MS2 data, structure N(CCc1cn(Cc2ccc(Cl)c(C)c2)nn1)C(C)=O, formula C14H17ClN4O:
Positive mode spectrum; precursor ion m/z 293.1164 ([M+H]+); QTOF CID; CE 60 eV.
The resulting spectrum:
big peaks, > 30 %: 77.040 [C6H5+] 103.055 [C8H7+] 139.032 [C8H8Cl+]
mid-size peaks, 5–30 %: 102.047 [C8H6+] 104.063 [C8H8+]
